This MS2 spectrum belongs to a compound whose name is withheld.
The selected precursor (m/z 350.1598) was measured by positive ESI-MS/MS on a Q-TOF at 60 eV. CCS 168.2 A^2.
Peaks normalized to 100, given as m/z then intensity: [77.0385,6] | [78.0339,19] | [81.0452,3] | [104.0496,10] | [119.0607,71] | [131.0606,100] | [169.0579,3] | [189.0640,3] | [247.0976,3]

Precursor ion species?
[M+H]+
State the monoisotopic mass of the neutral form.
349.1514
Precursor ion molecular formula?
C17H19F3N5+
Label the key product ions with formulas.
131.0606 C8H7N2+; 119.0607 C7H7N2+; 78.0339 C5H4N+
m/z 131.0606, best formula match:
C8H7N2+
Proposed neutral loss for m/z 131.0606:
C9H12F3N3
Molecular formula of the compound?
C17H18F3N5
What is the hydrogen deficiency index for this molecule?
10
Detected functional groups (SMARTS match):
secondary amine; pyridine; imidazole; trifluoromethyl
Elucidated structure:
FC(F)(F)c1cn2c(n1)CCC(CNCc1cccc3nccn13)C2
